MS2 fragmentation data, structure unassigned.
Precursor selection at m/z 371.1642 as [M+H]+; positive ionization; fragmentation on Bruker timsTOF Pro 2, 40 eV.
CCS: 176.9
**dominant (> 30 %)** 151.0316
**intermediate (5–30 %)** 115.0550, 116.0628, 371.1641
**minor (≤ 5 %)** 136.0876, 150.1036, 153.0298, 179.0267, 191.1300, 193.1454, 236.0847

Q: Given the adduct [M+H]+, what is the neutral mass? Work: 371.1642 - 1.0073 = 370.1569 Da.
formula_candidates=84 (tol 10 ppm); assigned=C20H23ClN4O; error=+2.4 ppm; rdbe=11
Fragment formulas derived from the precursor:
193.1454 C10H17N4+, loss of C10H7ClO
151.0316 C9H8Cl+, loss of C11H16N4O
116.0628 C9H8+, loss of C11H16ClN4O
115.0550 C9H7+, loss of C11H17ClN4O
Product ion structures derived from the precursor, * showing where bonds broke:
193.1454 *N1CCCN(c2ccc(C)nn2)CC1
151.0316 *C1(c2ccc(Cl)cc2)CC1
116.0628 *c1ccc(C2(*)CC2)cc1
115.0550 *c1ccc(C2(*)CC2)cc1
The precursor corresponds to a C20H23ClN4O species with structure Cc1ccc(N2CCCN(C(=O)C3(c4ccc(Cl)cc4)CC3)CC2)nn1.
